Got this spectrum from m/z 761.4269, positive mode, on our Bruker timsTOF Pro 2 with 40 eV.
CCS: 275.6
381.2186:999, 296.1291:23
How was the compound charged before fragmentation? [2M+H]+
What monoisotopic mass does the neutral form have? 380.2100
Top-ranked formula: C23H28N2O3
Determine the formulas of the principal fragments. 381.2186 C23H29N2O3+
Structure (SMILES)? CN(Cc1ccc2c(c1)OCCO2)C(=O)c1ccc(CN2CCCCC2)cc1
